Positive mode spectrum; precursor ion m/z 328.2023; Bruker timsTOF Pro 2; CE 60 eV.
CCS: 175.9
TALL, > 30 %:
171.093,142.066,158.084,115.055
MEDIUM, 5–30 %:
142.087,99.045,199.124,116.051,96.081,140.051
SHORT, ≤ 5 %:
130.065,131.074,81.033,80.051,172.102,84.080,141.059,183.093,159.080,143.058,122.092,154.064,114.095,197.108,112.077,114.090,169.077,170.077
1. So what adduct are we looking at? [M+H]+
2. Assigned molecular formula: C19H25N3O2
3. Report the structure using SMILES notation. C1CN(CCCNc2cc(C)c3ccccc3n2)CCC1C(=O)O
